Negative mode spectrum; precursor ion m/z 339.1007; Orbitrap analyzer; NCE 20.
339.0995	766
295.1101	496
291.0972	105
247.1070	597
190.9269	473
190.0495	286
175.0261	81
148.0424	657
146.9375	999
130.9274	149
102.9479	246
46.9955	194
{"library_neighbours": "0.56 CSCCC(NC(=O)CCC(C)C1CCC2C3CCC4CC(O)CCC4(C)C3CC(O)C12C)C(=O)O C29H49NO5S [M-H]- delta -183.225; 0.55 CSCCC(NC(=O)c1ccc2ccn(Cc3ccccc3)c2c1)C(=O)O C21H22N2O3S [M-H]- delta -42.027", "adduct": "[M-H]-", "neutral_mass": "340.1093", "formula": "C15H20N2O5S", "precursor_ion": "C15H19N2O5S-"}
